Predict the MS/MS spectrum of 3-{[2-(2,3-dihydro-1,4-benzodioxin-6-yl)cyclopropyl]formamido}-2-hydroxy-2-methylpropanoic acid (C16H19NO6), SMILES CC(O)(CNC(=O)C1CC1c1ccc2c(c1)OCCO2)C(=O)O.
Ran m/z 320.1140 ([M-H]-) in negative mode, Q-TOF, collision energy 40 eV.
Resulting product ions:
  98.024 29 <C4H4NO2->
  147.045 65 <C9H7O2->
  149.061 9 <C9H9O2->
  175.040 30 <C10H7O3->
  175.076 9 <C11H11O2->
  201.056 8 <C12H9O3->
  218.083 35 <C12H12NO3->
  274.109 100 <C15H16NO4->
